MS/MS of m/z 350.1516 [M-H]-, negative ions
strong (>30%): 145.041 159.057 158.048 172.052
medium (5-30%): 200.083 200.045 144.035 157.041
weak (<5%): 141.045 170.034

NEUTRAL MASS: 351.1583
FORMULA: C20H21N3O3
FRAGMENTS: 159.057 C9H7N2O-; 158.048 C9H6N2O-; 145.041 C8H5N2O-
NAME: N-ethyl-3-(methoxymethyl)-N-[(4-oxo-3,4-dihydroquinazolin-2-yl)methyl]benzamide
SMILES: CCN(Cc1nc2ccccc2c(=O)[nH]1)C(=O)c1cccc(COC)c1
INSTRUMENT: Bruker timsTOF Pro 2
COLLISION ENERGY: 60 eV
CCS: 184.4
